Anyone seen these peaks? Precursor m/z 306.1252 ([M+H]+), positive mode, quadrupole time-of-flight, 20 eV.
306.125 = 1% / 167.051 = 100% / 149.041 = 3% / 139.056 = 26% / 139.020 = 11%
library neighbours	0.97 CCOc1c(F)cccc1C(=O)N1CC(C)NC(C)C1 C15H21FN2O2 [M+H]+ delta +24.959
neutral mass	305.1176
candidate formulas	C15H16FN3O3 (+1.2 ppm), C12H23ClF3NS (-4.1 ppm), C18H15N3O2 (+4.9 ppm), C9H18F3N3O5 (-6.3 ppm), C13H16ClN7 (+7.7 ppm); 42 CHNOPSFCl formulas within 10 ppm
formula	C15H16FN3O3
name	N-[(3-cyclopropyl-1,2,4-oxadiazol-5-yl)methyl]-2-ethoxy-3-fluorobenzamide
smiles	CCOc1c(F)cccc1C(=O)NCc1nc(C2CC2)no1
